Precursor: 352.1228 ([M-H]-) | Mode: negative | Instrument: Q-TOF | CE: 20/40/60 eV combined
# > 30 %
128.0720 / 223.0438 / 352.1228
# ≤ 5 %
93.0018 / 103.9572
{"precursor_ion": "C17H22NO5S-", "formula": "C17H23NO5S", "rdbe": "7", "groups": "carboxylic acid, amide, sulfone, benzene ring, pyrrolidine", "smiles": "CC1(C(=O)O)CCN(C(=O)CS(=O)(=O)CCCc2ccccc2)C1", "name": "3-methyl-1-[2-(3-phenylpropanesulfonyl)acetyl]pyrrolidine-3-carboxylic acid"}
